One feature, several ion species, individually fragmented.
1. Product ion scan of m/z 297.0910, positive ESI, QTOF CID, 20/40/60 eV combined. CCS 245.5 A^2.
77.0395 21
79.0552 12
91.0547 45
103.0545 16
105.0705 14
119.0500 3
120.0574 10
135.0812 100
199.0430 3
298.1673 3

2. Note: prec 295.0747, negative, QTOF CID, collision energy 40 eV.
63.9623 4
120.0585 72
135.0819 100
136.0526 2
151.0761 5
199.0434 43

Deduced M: 296.0837 from 297.0910 as [M+H]+, 296.0820 from 295.0747 as [M-H]-.
{"formula": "C13H16N2O4S", "fragments": "from the [M+H]+ precursor, 135.0812 C9H11O+; 105.0705 C8H9+; 103.0545 C8H7+; 91.0547 C7H7+; 77.0395 C6H5+", "smiles": "COc1c(C)cc(C)cc1S(=O)(=O)Nc1cnoc1C"}
